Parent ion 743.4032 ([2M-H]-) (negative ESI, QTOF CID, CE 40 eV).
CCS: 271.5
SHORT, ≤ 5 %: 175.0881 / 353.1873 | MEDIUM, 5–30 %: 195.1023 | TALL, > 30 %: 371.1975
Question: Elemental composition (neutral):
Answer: C21H28N2O4
Question: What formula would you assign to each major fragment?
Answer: 371.1975 C21H27N2O4-; 195.1023 C11H15O3-
Question: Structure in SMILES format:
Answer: c1(NC(=O)C(C)(CC(=O)O)C2CCCCC2)ccc(N2CCCC2=O)cc1
